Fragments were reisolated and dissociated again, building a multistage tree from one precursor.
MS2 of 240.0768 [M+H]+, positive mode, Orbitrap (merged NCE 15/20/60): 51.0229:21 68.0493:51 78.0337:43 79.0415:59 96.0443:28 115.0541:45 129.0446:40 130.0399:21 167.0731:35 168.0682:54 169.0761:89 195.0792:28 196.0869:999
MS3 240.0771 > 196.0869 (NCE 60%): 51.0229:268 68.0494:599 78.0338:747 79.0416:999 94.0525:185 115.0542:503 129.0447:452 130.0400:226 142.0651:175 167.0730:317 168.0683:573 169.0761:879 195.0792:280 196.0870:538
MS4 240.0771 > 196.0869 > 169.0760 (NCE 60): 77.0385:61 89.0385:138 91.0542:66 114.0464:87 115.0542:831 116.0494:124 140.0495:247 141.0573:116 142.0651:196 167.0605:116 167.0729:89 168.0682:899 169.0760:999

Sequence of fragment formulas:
C13H10N3O2+ -(CO2)-> C12H10N3+ -(CHN)-> C11H9N2+
- Molecular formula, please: C13H9N3O2
- Inferred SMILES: O=C(O)c1ncccc1-n1ncc2ccccc21
- Name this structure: 3-(1H-indazol-1-yl)pyridine-2-carboxylic acid
